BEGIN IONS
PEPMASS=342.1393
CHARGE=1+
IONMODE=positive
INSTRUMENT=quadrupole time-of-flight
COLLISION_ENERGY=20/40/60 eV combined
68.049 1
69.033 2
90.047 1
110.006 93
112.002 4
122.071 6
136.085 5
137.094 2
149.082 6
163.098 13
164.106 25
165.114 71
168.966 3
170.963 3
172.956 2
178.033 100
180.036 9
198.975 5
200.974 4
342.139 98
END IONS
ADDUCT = [M+H]+
FORMULA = C17H19N5OS
SMILES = Cc1oc(-c2ccsc2)nc1CN1CCn2c(nnc2C2CC2)C1
